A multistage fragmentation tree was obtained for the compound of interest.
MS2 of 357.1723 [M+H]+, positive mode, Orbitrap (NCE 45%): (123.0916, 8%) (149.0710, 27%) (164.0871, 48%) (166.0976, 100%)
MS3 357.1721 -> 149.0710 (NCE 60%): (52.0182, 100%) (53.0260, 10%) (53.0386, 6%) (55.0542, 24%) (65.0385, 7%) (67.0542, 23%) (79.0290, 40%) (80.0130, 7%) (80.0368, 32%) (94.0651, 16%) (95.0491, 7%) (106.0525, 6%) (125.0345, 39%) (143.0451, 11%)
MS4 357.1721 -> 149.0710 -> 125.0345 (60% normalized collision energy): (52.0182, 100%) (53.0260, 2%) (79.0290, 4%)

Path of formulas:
C19H22FN4O2+ -(C11H13FN2O)-> C8H9N2O+
Write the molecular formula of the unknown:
C19H21FN4O2
What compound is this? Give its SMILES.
O=C(NC1CCCN(c2ccccc2F)C1=O)c1cnc2n1CCCC2
